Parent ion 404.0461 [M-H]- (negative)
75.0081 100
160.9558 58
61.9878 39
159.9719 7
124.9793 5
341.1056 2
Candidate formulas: C20H17Cl2NO4 (-0.2 ppm), C17H19ClF2NO2PS (+0.8 ppm), C11H15F4N5O3S2 (-4.6 ppm); 110 CHNOPSFCl formulas within 5 ppm
Give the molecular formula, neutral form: C20H17Cl2NO4
Formula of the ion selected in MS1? C20H16Cl2NO4-
Annotated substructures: amide; alcohol; benzene ring; furan; aryl chloride
Which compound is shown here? 2-(2,4-dichlorophenoxy)-N-{2-[4-(furan-2-yl)phenyl]-2-hydroxyethyl}acetamide
Propose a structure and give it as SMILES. c1(OCC(=O)NCC(O)c2ccc(-c3ccco3)cc2)ccc(Cl)cc1Cl
Instrument: Orbitrap ID-X
Energy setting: merged NCE 15/20/60
